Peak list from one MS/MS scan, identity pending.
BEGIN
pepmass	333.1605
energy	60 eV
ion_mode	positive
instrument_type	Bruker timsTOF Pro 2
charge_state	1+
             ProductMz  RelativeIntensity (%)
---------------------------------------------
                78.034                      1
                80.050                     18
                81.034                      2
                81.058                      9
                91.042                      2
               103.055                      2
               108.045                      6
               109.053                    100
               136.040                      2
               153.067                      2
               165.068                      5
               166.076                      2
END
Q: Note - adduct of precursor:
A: [M+H]+
Q: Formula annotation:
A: C21H20N2O2
Q: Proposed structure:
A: Cn1cc(C(=O)NCC(c2ccccc2)c2ccccc2)ccc1=O
